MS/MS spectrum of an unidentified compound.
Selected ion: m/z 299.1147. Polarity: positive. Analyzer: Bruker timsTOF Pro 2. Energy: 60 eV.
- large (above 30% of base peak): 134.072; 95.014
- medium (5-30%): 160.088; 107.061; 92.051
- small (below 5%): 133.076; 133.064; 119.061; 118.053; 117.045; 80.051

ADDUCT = [M+H]+
NEUTRAL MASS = 298.1066
PRECURSOR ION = C15H15N4O3+
FRAGMENTS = 160.088 C9H10N3+; 134.072 C7H8N3+; 119.061 C7H7N2+; 95.014 C5H3O2+; 92.051 C6H6N+
FORMULA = C15H14N4O3
RDBE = 11
GROUPS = amide, benzene ring, furan, imidazole
SMILES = CC(NC(=O)c1ccoc1)C(=O)Nc1nc2ccccc2[nH]1
